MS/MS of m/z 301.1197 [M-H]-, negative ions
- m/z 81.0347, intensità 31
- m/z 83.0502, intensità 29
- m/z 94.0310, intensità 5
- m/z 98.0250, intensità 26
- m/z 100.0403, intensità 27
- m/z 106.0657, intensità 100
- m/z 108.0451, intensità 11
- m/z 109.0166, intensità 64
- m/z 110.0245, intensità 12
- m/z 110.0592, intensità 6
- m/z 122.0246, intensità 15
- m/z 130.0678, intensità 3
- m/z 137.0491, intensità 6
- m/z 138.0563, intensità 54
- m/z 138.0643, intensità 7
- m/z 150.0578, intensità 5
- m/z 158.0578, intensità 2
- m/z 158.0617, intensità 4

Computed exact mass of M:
302.1267
Possible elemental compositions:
C16H18N2O4 (+1.1 ppm), C11H21F3N2O2S (-2.0 ppm), C15H23ClO4 (-5.0 ppm), C11H24FO6P (-8.2 ppm); 41 CHNOPSFCl formulas within 10 ppm
Composition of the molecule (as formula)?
C16H18N2O4
Give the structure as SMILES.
Cc1ccc(N2CC(C(=O)NC3(C(=O)O)CC3)CC2=O)cc1
Library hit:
1-[1-(4-methylphenyl)-5-oxopyrrolidine-3-amido]cyclopropane-1-carboxylic acid
Which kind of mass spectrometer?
Bruker timsTOF Pro 2
Which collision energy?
60 eV
CCS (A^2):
182.2
